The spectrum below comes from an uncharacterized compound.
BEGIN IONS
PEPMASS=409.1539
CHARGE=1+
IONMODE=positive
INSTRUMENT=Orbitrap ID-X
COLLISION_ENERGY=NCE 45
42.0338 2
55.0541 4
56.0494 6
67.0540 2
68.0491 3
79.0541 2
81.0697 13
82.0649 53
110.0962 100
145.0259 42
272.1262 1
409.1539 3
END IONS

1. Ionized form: [M+H]+
2. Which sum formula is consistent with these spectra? C21H20F4N2O2
3. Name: Tarafenacin
4. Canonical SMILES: O=C(OC1CN2CCC1CC2)N(Cc1cc(F)c(F)c(F)c1)c1cccc(F)c1
